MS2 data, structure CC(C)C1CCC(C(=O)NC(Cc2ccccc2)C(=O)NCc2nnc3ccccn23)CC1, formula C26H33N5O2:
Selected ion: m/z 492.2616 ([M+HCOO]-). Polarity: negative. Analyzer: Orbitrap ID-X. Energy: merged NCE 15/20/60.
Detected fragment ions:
41.998, 7 CNO-
91.029, 4
118.040, 100
131.049, 4
158.060, 12 C8H6N4-
168.138, 29
172.038, 16
173.045, 8
261.089, 12
277.108, 20
446.254, 79 C26H32N5O2-
